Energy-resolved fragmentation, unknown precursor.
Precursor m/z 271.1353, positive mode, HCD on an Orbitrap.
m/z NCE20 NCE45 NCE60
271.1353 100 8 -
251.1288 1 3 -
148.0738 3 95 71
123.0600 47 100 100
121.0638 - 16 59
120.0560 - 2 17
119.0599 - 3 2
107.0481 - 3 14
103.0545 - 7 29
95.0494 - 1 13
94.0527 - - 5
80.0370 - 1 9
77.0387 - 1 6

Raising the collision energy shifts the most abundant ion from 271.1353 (C15H16FN4+) to 123.0600 (C8H8F+).
1. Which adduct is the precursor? [M+H]+
2. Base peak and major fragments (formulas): 148.0738 C7H8N4+; 123.0600 C8H8F+; 120.0560 C6H6N3+; 103.0545 C8H7+
3. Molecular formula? C15H15FN4
4. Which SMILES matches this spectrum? Cc1ccc(F)c(CNc2cnc3n[nH]c(C)c3c2)c1
